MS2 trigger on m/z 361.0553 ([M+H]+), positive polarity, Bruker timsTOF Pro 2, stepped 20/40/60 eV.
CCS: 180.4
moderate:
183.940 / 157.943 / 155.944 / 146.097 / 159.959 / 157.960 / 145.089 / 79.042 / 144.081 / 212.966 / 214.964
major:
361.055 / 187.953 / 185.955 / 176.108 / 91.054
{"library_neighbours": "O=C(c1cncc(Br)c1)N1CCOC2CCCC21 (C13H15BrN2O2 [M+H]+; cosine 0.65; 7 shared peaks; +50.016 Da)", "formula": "C17H17BrN2O2", "fragments": "185.955 C6H5BrNO+; 183.940 C6H3BrNO+; 176.108 C11H14NO+; 155.944 C5H3BrN+; 91.054 C7H7+", "smiles": "O=C(c1cncc(Br)c1)N1CCC(CO)(c2ccccc2)C1"}
